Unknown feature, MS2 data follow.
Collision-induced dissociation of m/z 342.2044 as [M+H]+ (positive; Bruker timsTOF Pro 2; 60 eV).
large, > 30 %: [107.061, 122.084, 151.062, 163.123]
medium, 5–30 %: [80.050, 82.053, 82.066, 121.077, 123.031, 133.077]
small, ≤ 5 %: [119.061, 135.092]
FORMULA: C17H23N7O
SMILES: CC1(C)CN(C(=O)c2nc3n(n2)CCCN3)C1c1nccn1C1CC1
